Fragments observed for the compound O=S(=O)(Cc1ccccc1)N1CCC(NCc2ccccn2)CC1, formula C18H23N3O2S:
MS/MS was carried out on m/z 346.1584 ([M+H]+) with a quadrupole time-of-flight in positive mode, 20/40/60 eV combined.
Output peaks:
65.039   2
82.065   2
91.055   100
92.050   4
109.076   8
121.077   2
130.033   2
174.128   9
199.124   3
346.159   61
CCS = 177.5
